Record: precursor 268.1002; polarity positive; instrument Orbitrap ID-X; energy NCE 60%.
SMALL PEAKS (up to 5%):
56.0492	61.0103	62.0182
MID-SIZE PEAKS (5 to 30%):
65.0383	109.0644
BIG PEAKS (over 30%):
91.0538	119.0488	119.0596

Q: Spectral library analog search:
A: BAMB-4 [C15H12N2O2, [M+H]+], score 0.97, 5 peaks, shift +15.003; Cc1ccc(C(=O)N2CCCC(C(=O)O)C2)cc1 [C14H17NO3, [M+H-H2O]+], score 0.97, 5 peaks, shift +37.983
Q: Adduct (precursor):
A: [M+H]+
Q: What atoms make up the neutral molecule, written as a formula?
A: C13H17NO3S
Q: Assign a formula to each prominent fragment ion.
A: 119.0488 C8H7O+; 91.0538 C7H7+; 61.0103 C2H5S+
Q: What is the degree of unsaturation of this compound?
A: 6
Q: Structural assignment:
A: CSCCC(NC(=O)c1ccc(C)cc1)C(=O)O
